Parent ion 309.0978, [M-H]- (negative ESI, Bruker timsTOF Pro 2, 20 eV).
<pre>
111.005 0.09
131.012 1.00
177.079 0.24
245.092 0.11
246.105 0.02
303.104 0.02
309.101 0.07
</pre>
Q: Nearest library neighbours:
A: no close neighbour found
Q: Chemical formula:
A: C14H13F3N4O
Q: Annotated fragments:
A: 177.079 C8H9N4O-, 131.012 C6H2F3-, 111.005 C6HF2-
Q: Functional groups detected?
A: amide, benzene ring, aryl fluoride
Q: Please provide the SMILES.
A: Cc1nnc(CNC(=O)c2cc(F)c(F)cc2F)n1C1CC1
